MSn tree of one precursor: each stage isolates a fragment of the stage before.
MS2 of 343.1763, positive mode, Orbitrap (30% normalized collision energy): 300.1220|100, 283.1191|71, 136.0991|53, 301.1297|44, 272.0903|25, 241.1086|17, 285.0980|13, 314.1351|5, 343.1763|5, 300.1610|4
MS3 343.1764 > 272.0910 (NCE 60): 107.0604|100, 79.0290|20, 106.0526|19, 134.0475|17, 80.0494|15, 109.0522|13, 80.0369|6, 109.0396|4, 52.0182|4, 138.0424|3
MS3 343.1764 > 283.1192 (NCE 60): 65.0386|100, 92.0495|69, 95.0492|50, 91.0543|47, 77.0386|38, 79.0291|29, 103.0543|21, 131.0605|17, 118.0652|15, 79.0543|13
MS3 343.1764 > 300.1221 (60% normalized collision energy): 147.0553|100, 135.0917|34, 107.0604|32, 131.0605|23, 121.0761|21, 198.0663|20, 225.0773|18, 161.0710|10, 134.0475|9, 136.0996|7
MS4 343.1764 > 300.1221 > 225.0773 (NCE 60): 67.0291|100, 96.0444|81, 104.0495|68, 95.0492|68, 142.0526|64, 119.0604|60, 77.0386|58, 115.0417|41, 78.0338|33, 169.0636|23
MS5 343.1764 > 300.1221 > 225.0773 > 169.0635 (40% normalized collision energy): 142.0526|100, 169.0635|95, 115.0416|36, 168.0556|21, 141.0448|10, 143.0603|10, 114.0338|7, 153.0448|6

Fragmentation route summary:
C18H23N4O3+ -(C5H11)-> C13H12N4O3+
C18H23N4O3+ -(C3H8O)-> C15H15N4O2+
C18H23N4O3+ -(C3H7)-> C15H16N4O3+ -(C3H7O2)-> C12H9N4O+ -(C2H2NO)-> C10H7N3+
Which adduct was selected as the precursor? [M+H]+
What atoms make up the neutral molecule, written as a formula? C18H22N4O3
Annotated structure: CCN(c1ccc(NC(=O)c2cnc(C(=O)OC)cn2)cc1)C(C)C
